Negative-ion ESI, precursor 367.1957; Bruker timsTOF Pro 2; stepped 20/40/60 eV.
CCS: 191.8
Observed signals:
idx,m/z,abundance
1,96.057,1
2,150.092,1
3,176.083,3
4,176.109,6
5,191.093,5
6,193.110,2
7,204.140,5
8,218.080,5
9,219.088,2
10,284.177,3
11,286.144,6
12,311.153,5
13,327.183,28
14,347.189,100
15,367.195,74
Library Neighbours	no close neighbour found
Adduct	[M-H]-
Formula	C18H26F2N4O2
Fragments	347.189 C18H24FN4O2-; 327.183 C18H23N4O2-; 311.153 C17H19N4O2-; 204.140 C13H18NO-; 191.093 C9H11N4O-; 176.109 C11H14NO-
Smiles	CC1CC(NC(=O)C2CC(F)(F)CCC2(C)C)C(=O)N1c1cnn(C)c1
